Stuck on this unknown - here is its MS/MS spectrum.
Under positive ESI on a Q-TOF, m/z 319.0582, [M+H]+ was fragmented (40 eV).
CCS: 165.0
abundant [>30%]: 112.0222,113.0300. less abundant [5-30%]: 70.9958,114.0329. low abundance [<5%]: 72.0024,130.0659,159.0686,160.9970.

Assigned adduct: [M+H]+. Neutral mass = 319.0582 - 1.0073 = 318.0509 Da.
Of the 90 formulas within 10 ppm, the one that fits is C15H14N2O2S2 (+3.9 ppm, RDBE 10).
So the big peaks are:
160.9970 C5H7NOS2+, loss of C10H8NO
113.0300 C5H7NS+, loss of C10H8NO2S
112.0222 C5H6NS+, loss of C10H9NO2S
So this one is 5-{[(2-methyl-1,3-thiazol-4-yl)methanesulfinyl]methyl}-3-phenyl-1,2-oxazole, C15H14N2O2S2, with SMILES Cc1nc(CS(=O)Cc2cc(-c3ccccc3)no2)cs1.
Other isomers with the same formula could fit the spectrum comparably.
